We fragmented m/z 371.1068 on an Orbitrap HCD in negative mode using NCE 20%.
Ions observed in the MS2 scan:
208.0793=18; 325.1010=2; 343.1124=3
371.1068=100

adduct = [M-H]-
neutral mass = 372.1144
formula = C19H20N2O4S
name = N5-(2H-1,3-BENZODIOXOL-5-YL)-N2,N2-DIMETHYL-4,5,6,7-TETRAHYDRO-1-BENZOTHIOPHENE-2,5-DICARBOXAMIDE
smiles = CN(C)C(=O)c1cc2c(s1)CCC(C(=O)Nc1ccc3c(c1)OCO3)C2
